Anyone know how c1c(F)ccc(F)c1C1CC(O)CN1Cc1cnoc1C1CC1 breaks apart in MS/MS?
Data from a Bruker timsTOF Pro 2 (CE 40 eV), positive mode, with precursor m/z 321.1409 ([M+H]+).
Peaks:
200.090 4 "C10H12F2NO+"
182.078 40 "C10H10F2N+"
180.062 4 "C10H8F2N+"
165.052 22 "C10H7F2+"
164.045 4 "C10H6F2+"
162.073 6
145.046 8
127.036 5 "C7H5F2+"
122.060 100 "C7H8NO+"
115.054 2
94.065 3 "C6H8N+"
80.013 67 "C4H2NO+"
77.039 7 "C6H5+"
69.034 46 "C4H5O+"
67.055 4
